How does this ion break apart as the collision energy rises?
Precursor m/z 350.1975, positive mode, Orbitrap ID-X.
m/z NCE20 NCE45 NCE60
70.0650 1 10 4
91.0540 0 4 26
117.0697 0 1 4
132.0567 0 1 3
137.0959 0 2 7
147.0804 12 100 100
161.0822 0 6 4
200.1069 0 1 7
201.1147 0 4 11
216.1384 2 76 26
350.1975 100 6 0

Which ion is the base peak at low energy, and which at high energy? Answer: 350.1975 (C20H24N5O+) and 147.0804 (C10H11O+), respectively.
Q: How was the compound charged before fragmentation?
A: [M+H]+
Q: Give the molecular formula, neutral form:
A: C20H23N5O
Q: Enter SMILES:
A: CC(C)c1ccc(C(=O)N2CCN(c3cccc4nncn34)CC2)cc1
Q: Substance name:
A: 1-[4-(propan-2-yl)benzoyl]-4-{[1,2,4]triazolo[4,3-a]pyridin-5-yl}piperazine
